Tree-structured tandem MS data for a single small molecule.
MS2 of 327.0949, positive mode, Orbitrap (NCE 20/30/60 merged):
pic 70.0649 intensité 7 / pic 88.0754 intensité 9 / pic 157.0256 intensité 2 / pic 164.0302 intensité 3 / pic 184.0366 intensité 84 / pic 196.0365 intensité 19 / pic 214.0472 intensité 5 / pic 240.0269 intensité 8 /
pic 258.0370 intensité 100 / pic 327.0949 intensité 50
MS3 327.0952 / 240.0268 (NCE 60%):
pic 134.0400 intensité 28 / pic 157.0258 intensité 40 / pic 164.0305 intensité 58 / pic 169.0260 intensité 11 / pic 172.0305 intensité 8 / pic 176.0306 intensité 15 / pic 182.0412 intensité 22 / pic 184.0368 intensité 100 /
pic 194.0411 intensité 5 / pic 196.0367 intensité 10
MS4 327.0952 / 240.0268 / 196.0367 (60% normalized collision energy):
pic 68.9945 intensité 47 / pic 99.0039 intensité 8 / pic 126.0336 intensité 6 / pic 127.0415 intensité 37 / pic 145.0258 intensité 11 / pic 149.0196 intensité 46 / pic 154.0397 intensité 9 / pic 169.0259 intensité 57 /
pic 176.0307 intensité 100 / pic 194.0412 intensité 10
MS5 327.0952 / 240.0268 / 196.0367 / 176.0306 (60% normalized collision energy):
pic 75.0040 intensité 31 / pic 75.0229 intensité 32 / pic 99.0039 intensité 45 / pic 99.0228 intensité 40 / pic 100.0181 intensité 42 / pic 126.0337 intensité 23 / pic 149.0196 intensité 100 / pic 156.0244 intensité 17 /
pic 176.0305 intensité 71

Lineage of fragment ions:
C15H14F3N2O3+, minus C4H9NO gives C11H5F3NO2+, minus CO2 gives C10H5F3N+, minus FH gives C10H4F2N+
Adduct: [M+H]+
Formula: C15H13F3N2O3
Smiles: CC1(O)CN(C(=O)c2cc3ccc(C(F)(F)F)cc3[nH]c2=O)C1
